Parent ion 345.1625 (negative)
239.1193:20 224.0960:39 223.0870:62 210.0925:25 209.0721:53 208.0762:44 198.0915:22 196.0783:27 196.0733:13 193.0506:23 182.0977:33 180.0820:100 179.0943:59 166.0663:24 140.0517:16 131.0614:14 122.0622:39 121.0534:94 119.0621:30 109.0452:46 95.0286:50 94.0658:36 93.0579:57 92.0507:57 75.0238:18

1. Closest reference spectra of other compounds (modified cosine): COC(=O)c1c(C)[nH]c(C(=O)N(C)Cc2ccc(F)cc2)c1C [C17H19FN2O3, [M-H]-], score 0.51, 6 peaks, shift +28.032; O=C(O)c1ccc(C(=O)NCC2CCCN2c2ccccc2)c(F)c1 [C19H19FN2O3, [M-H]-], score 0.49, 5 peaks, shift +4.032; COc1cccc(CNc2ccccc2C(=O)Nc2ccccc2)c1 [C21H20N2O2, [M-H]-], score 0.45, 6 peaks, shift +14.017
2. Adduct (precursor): [M-H]-
3. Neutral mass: 346.1693
4. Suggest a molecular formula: C19H23FN2O3
5. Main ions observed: 224.0960 C14H12N2O-, 223.0870 C14H11N2O-, 179.0943 C10H13NO2-, 121.0534 C7H7NO-, 109.0452 C7H6F-, 95.0286 C6H4F-, 94.0658 C6H8N-, 92.0507 C6H6N-
6. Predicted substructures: ester; amide; benzene ring; aryl fluoride
7. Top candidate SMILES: C(=O)(OC(C)C)c1c(C)[nH]c(C(=O)N(C)Cc2ccccc2F)c1C
8. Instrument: Bruker timsTOF Pro 2
9. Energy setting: 60 eV
10. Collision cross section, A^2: 187.9
